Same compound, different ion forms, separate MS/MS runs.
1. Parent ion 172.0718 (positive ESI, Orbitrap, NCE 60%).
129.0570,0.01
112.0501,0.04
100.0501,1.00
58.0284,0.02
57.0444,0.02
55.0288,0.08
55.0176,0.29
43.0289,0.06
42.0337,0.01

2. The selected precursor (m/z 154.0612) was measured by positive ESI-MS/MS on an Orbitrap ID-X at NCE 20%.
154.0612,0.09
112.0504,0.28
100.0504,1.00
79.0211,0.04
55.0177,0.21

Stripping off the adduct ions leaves 171.0645 from 172.0718 as [M+H]+, 171.0645 from 154.0612 as [M+H-H2O]+.
Question: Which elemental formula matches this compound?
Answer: C6H9N3O3
Question: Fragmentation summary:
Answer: from the [M+H]+ precursor, 112.0501 C4H6N3O+; 100.0501 C3H6N3O+; 55.0176 C3H3O+
Question: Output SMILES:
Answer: Cn1cnn(CCC(=O)O)c1=O
